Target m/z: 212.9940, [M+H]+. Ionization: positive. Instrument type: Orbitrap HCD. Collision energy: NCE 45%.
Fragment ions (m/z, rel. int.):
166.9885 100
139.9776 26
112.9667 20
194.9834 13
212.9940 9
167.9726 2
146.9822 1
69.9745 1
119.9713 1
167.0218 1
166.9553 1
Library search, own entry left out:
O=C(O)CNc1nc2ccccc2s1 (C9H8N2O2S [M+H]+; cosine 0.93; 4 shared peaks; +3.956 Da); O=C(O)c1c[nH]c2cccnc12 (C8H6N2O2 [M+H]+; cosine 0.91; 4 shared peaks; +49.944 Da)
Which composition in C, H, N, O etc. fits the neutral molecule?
C5H3F3N2O2S
Looking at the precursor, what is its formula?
C5H4F3N2O2S+
Molecular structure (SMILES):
Nc1nc(C(=O)O)c(C(F)(F)F)s1
